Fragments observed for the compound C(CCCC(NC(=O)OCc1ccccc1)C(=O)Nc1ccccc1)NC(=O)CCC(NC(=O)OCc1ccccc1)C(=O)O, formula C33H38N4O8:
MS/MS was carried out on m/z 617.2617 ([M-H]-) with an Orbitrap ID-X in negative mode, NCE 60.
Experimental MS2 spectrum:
Dominant [> 30 %]: 127.051 [C5H7N2O2-], 109.040 [C5H5N2O-], 92.050 [C6H6N-]
Intermediate [5–30 %]: 246.124 [C13H16N3O2-], 208.108, 174.043 [C9H6N2O2-], 128.035 [C5H6NO3-], 117.045 [C7H5N2-], 84.045 [C4H6NO-], 82.029 [C4H4NO-]
